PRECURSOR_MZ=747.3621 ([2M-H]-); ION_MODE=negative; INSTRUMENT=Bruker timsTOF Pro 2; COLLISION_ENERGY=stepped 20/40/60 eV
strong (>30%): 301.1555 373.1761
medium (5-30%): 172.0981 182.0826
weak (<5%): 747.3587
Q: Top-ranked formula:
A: C20H26N2O5
Q: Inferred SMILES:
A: O=C(O)CCN(C(=O)C1CC(=O)N(Cc2ccccc2)C1)C1CCOCC1
